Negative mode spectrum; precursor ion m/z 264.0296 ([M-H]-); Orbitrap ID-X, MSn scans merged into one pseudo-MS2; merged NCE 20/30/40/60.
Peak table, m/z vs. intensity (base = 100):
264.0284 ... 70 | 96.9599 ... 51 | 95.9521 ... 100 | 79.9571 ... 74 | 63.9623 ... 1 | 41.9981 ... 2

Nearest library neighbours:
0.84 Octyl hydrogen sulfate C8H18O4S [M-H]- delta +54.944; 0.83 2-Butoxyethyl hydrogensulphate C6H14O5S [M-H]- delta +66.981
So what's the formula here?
C7H11N3O6S
Major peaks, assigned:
96.9599 HO4S-; 95.9521 O4S-; 79.9571 O3S-
Hallmark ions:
96.9599 = hydrogen sulfate, 79.9571 = SO3 radical anion, 41.9981 = cyanate
Which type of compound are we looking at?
Organic acids and derivatives > Carboxylic acids and derivatives > Amino acids, peptides, and analogues
Known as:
Avibactam
Propose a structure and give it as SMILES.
N1(OS(=O)(=O)O)C(=O)N2CC1CCC2C(N)=O
